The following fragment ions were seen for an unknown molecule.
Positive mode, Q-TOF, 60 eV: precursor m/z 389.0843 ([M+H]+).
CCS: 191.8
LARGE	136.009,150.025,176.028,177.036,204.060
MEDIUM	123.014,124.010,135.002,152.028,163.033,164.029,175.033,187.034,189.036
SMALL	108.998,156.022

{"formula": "C18H17ClN4O2S", "groups": "amide; methoxy; aniline nitrogen; benzene ring; pyrrolidine; thiophene; pyrimidine", "smiles": "COc1ccc(NC(=O)C2CCCN2c2ncnc3sccc23)c(Cl)c1", "name": "N-(2-chloro-4-methoxyphenyl)-1-{thieno[2,3-d]pyrimidin-4-yl}pyrrolidine-2-carboxamide"}
